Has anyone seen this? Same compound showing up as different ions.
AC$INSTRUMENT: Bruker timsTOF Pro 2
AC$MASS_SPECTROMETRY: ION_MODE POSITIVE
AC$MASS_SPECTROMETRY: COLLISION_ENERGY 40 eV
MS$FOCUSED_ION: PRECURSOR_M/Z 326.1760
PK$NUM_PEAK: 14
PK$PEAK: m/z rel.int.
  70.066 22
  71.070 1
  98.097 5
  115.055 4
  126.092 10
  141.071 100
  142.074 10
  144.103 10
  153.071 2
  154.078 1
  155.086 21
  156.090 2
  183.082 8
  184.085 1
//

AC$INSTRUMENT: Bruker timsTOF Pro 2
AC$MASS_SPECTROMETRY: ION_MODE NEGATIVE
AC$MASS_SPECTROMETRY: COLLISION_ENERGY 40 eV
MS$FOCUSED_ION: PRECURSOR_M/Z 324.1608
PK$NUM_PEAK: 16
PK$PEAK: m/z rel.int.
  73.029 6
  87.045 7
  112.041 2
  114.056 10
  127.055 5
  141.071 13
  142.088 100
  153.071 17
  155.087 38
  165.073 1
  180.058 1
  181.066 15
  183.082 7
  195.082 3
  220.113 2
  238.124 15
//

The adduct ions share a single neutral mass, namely 325.1687 from 326.1760 as [M+H]+; 325.1681 from 324.1608 as [M-H]-.
Formula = C20H23NO3
Fragments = from the [M-H]- precursor, 238.124 C16H16NO-; 181.066 C13H9O-; 155.087 C12H11-; 153.071 C12H9-; 142.088 C7H12NO2-
Smiles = CC(CN(C(=O)CCc1ccc2ccccc2c1)C1CC1)C(=O)O
